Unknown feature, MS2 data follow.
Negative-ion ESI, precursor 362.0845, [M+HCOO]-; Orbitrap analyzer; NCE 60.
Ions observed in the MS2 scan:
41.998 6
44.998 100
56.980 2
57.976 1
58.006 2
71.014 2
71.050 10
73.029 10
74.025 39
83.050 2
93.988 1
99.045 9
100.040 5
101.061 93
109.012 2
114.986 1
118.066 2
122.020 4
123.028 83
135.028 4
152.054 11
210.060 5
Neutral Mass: 317.0852
Precursor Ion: C15H21ClNO5S-
Fragments: 152.054 C8H10NS-, 123.028 C7H7S-, 101.061 C5H9O2-, 99.045 C5H7O2-, 74.025 C2H4NO2-, 73.029 C3H5O2-, 71.050 C4H7O-, 41.998 CNO-
Diagnostic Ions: 41.998 = cyanate
Formula: C14H20ClNO3S
Rdbe: 5
Groups: amide; alcohol; thiophene; aryl chloride
Smiles: O=C(NCCCCc1ccc(Cl)s1)C(O)C1(O)CCC1
